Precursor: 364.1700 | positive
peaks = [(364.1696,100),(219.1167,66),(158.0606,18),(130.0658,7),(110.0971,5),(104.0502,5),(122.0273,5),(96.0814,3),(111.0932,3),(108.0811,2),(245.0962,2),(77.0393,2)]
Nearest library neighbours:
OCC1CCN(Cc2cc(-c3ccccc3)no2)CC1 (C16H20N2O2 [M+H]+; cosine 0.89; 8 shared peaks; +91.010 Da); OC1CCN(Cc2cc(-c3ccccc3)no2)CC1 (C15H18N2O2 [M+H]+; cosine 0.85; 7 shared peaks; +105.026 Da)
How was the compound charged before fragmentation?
[M+H]+
Possible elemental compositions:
C18H22F5NO (+1.6 ppm), C18H25N3O3S (+2.9 ppm), C10H21F4N7O3 (-4.1 ppm), C15H21N7O4 (-7.7 ppm); 62 CHNOPSFCl formulas within 10 ppm
Give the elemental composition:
C18H25N3O3S
Label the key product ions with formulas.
158.0606 C10H8NO+, 130.0658 C9H8N+, 122.0273 C3H8NO2S+, 110.0971 C7H12N+, 96.0814 C6H10N+
Detected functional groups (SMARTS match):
tertiary amine, sulfonamide, benzene ring, piperidine
Proposed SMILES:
CN(CC1CCCN(Cc2cc(-c3ccccc3)no2)C1)S(C)(=O)=O
MS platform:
Bruker timsTOF Pro 2
CE:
stepped 20/40/60 eV
CCS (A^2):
189.4
